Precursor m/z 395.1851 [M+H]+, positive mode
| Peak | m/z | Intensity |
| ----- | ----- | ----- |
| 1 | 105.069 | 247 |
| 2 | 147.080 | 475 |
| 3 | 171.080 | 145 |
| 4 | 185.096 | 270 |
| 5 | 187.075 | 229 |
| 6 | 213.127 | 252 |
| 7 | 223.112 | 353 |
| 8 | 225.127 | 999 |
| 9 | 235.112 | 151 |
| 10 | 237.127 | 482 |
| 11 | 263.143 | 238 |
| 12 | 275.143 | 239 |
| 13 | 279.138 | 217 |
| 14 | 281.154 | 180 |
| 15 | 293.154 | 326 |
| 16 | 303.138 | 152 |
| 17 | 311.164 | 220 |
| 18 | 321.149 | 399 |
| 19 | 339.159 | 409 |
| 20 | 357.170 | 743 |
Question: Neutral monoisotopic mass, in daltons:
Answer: 394.1792
Question: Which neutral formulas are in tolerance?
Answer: C12H27ClN10OS (-0.1 ppm), C10H29ClFN8O3P (+1.4 ppm), C17H23FN6O4 (+3.4 ppm), C21H27FO6 (-3.4 ppm), C17H24ClFN8 (-4.6 ppm); 50 CHNOPSFCl formulas within 5 ppm
Question: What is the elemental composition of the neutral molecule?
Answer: C21H27FO6
Question: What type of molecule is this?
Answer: Lipids and lipid-like molecules > Steroids and steroid derivatives > Hydroxysteroids
Question: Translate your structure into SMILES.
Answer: FC12C(O)CC3(C)C(CC(O)C3(O)C(=O)CO)C1CCC1=CC(=O)C=CC12C
Question: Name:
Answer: triamcinolone
Question: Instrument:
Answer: Orbitrap ID-X
Question: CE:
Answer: NCE 20%
